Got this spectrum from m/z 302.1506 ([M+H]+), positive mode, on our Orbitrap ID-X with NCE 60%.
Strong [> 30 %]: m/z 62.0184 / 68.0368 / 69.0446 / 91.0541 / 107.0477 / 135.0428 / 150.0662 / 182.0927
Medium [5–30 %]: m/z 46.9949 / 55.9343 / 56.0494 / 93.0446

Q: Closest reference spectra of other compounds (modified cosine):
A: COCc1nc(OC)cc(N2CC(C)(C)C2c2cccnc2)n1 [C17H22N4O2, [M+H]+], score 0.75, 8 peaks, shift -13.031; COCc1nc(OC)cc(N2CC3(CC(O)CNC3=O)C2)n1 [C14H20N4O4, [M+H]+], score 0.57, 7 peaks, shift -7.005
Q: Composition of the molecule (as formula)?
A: C16H19N3O3
Q: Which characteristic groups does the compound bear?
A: alcohol, methoxy, benzene ring, pyrimidine
Q: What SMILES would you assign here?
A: COCc1nc(OC)cc(N2CC(O)(c3ccccc3)C2)n1
